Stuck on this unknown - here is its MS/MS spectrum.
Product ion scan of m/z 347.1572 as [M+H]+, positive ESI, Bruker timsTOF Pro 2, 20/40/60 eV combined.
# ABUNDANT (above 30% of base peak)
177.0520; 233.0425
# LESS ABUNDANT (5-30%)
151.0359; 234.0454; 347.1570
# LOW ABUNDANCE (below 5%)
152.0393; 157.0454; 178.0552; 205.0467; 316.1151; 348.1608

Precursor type [M+H]+; M(neutral) = 347.1572 - 1.0073 = 346.1499 Da.
Tolerance 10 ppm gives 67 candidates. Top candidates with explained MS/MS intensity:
C14H26N4O2S2 +0.6 ppm, 92%
C14H18N8O3 -0.8 ppm, 90%
C19H20F2N2O2 +1.8 ppm, 92%
C15H27N2O3PS +5.6 ppm, 92%
C19H20F2N2O2 and C14H26N4O2S2 tie on the fragments. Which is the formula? C19H20F2N2O2 (+1.8 ppm, RDBE 10).
Explaining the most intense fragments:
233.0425 C13H7F2O2+, loss of C6H14N2
177.0520 C11H7F2+, loss of C8H14N2O2
157.0454 C11H6F+, loss of C8H15FN2O2
Likely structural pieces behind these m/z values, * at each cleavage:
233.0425 *C(=O)c1ccc(Oc2ccc(F)cc2F)cc1
It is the C19H20F2N2O2 compound drawn as c1c(F)ccc(Oc2ccc(C(=O)N3CCC(NC)CC3)cc2)c1F.
